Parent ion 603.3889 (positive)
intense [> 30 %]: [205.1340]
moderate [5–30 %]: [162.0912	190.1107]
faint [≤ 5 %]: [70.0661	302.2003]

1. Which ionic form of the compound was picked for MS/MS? [2M+H]+
2. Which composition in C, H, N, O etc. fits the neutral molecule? C16H23N5O
3. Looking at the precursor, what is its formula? C32H47N10O2+
4. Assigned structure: COc1cccc(N2CCN(Cc3nnc(C)n3C)CC2)c1
5. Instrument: Bruker timsTOF Pro 2
6. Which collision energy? 60 eV
7. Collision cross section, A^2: 249.9
